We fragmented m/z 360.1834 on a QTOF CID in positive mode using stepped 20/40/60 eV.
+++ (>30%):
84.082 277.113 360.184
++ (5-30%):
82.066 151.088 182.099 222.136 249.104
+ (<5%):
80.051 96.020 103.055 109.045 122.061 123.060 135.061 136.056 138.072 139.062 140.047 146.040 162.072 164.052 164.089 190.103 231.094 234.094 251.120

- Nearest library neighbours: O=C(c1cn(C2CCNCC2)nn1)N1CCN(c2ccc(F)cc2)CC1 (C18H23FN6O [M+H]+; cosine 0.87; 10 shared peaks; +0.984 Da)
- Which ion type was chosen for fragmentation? [M+H]+
- What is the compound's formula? C18H22FN5O2
- Fragment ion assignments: 182.099 C10H13FNO+, 164.089 C10H11FN+, 84.082 C5H10N+, 82.066 C5H8N+
- How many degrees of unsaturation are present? 10
- Annotated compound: 2-(2-fluorophenyl)-4-[1-(piperidin-4-yl)-1H-1,2,3-triazole-4-carbonyl]morpholine
- Best-matching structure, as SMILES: O=C(c1cn(C2CCNCC2)nn1)N1CCOC(c2ccccc2F)C1
